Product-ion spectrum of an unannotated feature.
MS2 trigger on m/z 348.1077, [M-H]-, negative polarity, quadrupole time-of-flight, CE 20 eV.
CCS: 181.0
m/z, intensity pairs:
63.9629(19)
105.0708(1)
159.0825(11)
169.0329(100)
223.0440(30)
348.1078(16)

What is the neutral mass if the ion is [M-H]-? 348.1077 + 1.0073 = 349.1150 Da.
Taking C18H20FNO3S from the 79 candidates at 10 ppm (+0.5 ppm error, RDBE 9).
Peak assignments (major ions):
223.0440 C11H11O3S-, loss of C7H8FN
169.0329 C8H9O2S-, loss of C10H10FNO
63.9629 O2S-, loss of C18H19FNO
So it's Cc1cccc(CS(=O)(=O)CCC(=O)Nc2cc(C)ccc2F)c1, which fits C18H20FNO3S.
